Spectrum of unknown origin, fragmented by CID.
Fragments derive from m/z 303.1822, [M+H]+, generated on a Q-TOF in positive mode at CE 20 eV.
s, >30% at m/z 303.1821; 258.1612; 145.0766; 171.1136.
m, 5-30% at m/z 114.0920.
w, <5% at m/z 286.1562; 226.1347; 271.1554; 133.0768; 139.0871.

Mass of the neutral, [M+H]+ basis: 303.1822 - 1.0073 = 302.1749 Da
Mass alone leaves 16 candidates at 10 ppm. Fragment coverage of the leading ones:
C8H24ClFN8O +1.2 ppm, 45%
C13H23FN4O3 -1.6 ppm, 27%
C16H22N4O2 +2.1 ppm, 99%
C14H27N2O3P -3.3 ppm, 27%
Evidence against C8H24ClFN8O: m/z 171.1136 is matched only by C8H15N2O2+ from C16H22N4O2.
Best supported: C16H22N4O2, mass error +2.1 ppm, RDBE 8.
Reading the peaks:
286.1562 C16H20N3O2+, loss of ammonia (H3N)
258.1612 C15H20N3O+, loss of formamide (or NH3 + CO) (CH3NO)
226.1347 C14H16N3+, loss of C2H7NO2
171.1136 C8H15N2O2+, loss of C8H8N2
145.0766 C9H9N2+, loss of C7H14N2O2
114.0920 C6H12NO+, loss of C10H11N3O
Observed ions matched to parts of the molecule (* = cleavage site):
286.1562 *C(=O)C1(COC)CCCN1Cc1nc2ccccc2n1C
258.1612 *C1(COC)CCCN1Cc1nc2ccccc2n1C
226.1347 *CC1(*)CCCN1Cc1nc2ccccc2n1C
171.1136 *CN1CCCC1(COC)C(N)=O
Our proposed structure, COCC1(C(N)=O)CCCN1Cc1nc2ccccc2n1C, matches the formula C16H22N4O2.
